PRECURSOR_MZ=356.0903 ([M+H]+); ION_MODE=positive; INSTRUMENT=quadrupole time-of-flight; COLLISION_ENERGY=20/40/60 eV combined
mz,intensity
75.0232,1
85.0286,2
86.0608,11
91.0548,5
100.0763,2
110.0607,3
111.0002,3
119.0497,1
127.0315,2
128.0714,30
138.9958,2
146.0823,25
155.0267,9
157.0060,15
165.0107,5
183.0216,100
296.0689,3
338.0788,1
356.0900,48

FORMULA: C16H18ClNO6
SMILES: O=C(O)CC1CN(C(=O)Cc2cc(Cl)c3c(c2)OCCO3)CCO1
